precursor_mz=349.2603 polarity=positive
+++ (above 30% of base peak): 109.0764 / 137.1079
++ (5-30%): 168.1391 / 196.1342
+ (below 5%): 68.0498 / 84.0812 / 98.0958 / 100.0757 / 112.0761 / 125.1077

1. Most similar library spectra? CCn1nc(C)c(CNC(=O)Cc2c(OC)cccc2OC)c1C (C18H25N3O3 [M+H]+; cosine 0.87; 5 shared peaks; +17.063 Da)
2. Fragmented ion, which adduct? [M+H]+
3. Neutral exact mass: 348.2525
4. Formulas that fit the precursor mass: C12H32N10S (-0.5 ppm), C19H32N4O2 (+1.4 ppm), C18H36O6 (+5.3 ppm), C12H29FN10O (+5.9 ppm), C19H37FO2S (+9.2 ppm); 14 CHNOPSFCl formulas within 10 ppm
5. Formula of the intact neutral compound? C19H32N4O2
6. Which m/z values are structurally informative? 84.0812 = tetrahydropyridinium (piperidine type)
7. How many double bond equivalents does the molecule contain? 6
8. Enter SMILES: n1c(C)c(CNC(=O)C(CC(C)C)N2CCCCC2=O)c(C)n1CC
9. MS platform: Bruker timsTOF Pro 2
10. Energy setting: 20/40/60 eV combined
11. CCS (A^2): 186.8
